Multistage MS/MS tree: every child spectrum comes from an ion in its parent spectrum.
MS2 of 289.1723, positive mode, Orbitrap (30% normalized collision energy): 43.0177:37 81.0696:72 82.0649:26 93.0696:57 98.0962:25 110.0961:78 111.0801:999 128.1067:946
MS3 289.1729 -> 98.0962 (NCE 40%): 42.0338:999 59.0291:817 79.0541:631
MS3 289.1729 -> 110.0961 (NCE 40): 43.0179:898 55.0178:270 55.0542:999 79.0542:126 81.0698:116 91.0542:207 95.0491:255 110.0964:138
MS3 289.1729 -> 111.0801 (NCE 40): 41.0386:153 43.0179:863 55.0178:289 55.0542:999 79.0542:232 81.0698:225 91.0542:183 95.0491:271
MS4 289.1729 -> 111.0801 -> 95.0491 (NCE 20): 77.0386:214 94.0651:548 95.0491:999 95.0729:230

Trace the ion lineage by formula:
C14H23F2N2O2+ -(C8H11F2NO2)-> C6H12N+
C14H23F2N2O2+ -(C7H11F2NO2)-> C7H12N+
C14H23F2N2O2+ -(C7H12F2N2O)-> C7H11O+ -(CH4)-> C6H7O+
1. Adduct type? [M+H]+
2. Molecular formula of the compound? C14H22F2N2O2
3. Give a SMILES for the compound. O=C(NC1CCC(F)(F)CC1)NC1CC12CCOCC2
